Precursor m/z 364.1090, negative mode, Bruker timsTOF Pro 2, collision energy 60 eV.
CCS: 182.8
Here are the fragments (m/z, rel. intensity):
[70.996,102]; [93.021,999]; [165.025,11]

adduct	[M-H]-
neutral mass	365.1158
formula	C15H19N5O4S
smiles	O=C(c1sc(-c2nnc[nH]2)nc1C)N(CCC(=O)O)CC1CCCO1
